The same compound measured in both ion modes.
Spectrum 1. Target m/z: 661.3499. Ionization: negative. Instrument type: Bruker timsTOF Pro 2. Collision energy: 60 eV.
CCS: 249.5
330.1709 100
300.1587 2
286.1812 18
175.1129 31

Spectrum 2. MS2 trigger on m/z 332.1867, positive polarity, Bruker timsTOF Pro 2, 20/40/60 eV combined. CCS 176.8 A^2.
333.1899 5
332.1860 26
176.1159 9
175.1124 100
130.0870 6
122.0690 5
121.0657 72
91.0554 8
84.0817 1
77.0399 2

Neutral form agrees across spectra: 331.1786 from 661.3499 as [2M-H]-; 331.1794 from 332.1867 as [M+H]+.
FORMULA: C19H25NO4
FRAGMENTS: from the [2M-H]- precursor, 330.1709 C19H24NO4-; 286.1812 C18H24NO2-; 175.1129 C12H15O-
SMILES: COc1cccc(C2(C(=O)N3CCC(C)(C(=O)O)C3)CCCC2)c1
